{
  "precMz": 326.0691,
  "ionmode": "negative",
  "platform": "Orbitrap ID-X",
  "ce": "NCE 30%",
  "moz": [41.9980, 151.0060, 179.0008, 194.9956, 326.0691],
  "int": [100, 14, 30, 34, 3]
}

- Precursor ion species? [M-H]-
- Monoisotopic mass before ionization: 327.0775
- Formula: C17H14ClN3O2
- How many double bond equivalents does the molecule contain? 12
- Tentative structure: Cc1ccc(-c2nonc2NC(=O)c2cccc(Cl)c2)cc1C
- Assigned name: 3-chloro-N-[4-(3,4-dimethylphenyl)-1,2,5-oxadiazol-3-yl]benzamide
